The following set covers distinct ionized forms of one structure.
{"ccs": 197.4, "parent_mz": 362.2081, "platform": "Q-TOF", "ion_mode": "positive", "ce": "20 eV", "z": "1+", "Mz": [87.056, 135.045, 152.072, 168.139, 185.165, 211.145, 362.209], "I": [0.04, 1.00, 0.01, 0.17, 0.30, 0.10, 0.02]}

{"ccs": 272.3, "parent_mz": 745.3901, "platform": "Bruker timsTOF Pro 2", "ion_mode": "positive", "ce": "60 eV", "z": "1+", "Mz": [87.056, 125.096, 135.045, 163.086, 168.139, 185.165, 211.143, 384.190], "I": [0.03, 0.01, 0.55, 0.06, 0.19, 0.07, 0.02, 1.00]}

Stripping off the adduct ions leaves 361.2008 from 362.2081 as [M+H]+; 361.2004 from 745.3901 as [2M+Na]+.
- Formula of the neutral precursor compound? C19H27N3O4
- What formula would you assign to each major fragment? from the [M+H]+ precursor, 211.145 C11H19N2O2+, 185.165 C10H21N2O+, 168.139 C10H18NO+, 135.045 C8H7O2+, 87.056 C3H7N2O+
- Which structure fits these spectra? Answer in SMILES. O=C(CC1CCCCC1)NCCNC(=O)NCc1ccc2c(c1)OCO2
